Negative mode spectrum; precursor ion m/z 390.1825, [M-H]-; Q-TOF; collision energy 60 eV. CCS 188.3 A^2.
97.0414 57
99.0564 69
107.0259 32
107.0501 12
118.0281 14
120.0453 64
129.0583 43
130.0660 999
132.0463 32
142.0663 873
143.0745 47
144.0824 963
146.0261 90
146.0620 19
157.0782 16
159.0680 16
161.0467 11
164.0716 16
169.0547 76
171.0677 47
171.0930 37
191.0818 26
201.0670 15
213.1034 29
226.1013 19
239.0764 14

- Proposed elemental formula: C23H25N3O3
- Functional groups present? amide; lactam; methoxy; benzene ring; indole
- Propose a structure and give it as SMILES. COc1ccc(CN2CCC(NC(=O)Cc3c[nH]c4c(C)cccc34)C2=O)cc1
